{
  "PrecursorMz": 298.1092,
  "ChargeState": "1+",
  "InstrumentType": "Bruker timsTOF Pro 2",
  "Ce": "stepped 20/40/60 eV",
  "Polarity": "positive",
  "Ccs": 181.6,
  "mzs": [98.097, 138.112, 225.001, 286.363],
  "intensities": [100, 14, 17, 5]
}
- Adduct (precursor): [M+H]+
- What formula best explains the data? C14H19NO4S
- Which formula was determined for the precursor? C14H20NO4S+
- Fragmentation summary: 98.097 C6H12N+
- Count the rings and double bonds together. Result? 6
- Output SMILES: CC(O)(C(=O)NCc1cccc(S(C)(=O)=O)c1)C1CC1
- What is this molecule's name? 2-cyclopropyl-2-hydroxy-N-[(3-methanesulfonylphenyl)methyl]propanamide
